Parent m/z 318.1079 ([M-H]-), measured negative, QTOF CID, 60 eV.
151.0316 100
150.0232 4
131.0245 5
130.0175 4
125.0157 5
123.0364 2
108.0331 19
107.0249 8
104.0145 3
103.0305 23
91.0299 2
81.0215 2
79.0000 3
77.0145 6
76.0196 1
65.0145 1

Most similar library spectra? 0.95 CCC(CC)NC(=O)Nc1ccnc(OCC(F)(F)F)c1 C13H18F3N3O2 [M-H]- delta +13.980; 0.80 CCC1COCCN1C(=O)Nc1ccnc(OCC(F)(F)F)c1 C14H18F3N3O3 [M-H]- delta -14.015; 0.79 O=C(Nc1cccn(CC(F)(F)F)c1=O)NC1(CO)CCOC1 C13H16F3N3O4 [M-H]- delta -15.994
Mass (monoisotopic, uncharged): 319.1144
Formula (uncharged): C13H16F3N3O3
Annotated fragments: 151.0316 C7H4FN2O-, 150.0232 C7H3FN2O-, 131.0245 C7H3N2O-, 130.0175 C7H2N2O-, 108.0331 C5H4N2O-, 107.0249 C5H3N2O-, 103.0305 C6H3N2-, 77.0145 C4HN2-
Suggested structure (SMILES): FC(F)(F)COc1cc(NC(=O)NC2(C)CCOC2)ccn1
